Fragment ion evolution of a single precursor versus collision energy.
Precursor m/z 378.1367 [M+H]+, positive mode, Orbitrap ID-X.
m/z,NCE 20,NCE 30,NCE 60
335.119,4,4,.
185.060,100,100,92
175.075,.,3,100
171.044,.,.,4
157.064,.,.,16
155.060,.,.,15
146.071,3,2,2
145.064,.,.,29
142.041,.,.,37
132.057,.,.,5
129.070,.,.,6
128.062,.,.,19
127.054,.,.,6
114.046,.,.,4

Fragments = 185.060 C12H9O2+; 157.064 C11H9O+; 145.064 C10H9O+
Formula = C20H16FN5O2
Smiles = COc1ccc(C(=O)Nc2ccc(F)c(-n3nnnc3C)c2)c2ccccc12
